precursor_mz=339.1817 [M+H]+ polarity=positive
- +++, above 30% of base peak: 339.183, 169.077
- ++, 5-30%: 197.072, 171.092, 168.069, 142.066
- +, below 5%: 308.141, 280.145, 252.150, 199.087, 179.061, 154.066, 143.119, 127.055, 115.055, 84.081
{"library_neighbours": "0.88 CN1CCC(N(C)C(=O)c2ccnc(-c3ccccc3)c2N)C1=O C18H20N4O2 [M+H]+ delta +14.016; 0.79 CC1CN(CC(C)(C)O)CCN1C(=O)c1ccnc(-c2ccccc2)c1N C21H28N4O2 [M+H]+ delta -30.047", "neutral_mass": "338.1743", "formula": "C19H22N4O2", "diagnostic_ions": "84.081 = tetrahydropyridinium (piperidine type)", "rdbe": "11", "smiles": "CNC(=O)C1CCCCN1C(=O)c1ccnc(-c2ccccc2)c1N", "instrument": "Bruker timsTOF Pro 2", "collision_energy": "20/40/60 eV combined", "ccs": "185.3"}
